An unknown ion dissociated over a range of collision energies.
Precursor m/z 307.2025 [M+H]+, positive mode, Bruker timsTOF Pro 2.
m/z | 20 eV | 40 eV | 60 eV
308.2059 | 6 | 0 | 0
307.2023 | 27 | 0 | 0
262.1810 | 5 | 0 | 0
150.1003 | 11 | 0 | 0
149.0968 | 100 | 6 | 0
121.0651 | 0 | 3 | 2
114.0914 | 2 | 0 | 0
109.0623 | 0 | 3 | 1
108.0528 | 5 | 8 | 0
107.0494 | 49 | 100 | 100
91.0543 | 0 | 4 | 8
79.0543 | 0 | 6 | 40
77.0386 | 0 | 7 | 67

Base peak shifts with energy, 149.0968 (C10H13O+) first, then 107.0494 (C7H7O+) at the top of the ramp.
fragments	149.0968 C10H13O+, 107.0494 C7H7O+, 79.0543 C6H7+, 77.0386 C6H5+
formula	C17H26N2O3
smiles	COCC1(C(N)=O)CCCN1Cc1ccccc1OC(C)C
